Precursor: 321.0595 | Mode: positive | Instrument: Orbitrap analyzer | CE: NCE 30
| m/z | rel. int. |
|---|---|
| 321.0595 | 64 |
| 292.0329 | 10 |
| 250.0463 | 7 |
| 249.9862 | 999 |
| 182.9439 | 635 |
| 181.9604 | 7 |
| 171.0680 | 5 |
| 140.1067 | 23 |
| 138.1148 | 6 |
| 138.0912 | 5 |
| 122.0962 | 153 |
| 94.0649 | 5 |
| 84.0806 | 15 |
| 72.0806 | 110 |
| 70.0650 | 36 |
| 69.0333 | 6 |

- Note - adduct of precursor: [M+H]+
- Parent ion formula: C15H18BrN2O+
- The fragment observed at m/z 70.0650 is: C4H8N+
- So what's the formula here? C15H17BrN2O
- Total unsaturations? 8
- Propose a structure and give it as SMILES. O=C(NCC#CCN1CCCC1)c1ccc(Br)cc1
